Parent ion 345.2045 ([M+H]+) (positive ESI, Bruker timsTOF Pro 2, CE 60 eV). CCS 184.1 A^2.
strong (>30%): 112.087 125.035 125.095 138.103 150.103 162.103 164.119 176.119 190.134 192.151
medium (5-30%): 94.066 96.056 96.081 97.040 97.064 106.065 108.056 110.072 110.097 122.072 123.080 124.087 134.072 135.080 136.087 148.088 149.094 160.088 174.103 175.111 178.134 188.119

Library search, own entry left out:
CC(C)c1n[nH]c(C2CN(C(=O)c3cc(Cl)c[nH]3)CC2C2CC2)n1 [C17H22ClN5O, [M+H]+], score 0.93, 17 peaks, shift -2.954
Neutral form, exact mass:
344.1961
Formulas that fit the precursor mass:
C16H28F4O3 (-0.7 ppm), C17H24N6O2 (+3.3 ppm), C9H29ClN10S (-4.0 ppm), C13H30ClFN4O3 (-5.3 ppm), C16H31F3O2S (-7.2 ppm); 37 CHNOPSFCl formulas within 10 ppm
Elemental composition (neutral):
C17H24N6O2
Assign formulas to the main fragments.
192.151 C11H18N3+, 150.103 C8H12N3+, 125.035 C5H5N2O2+
2D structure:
CC(C)c1n[nH]c(C2CN(C(=O)c3c[nH]c(=O)n3C)CC2C2CC2)n1
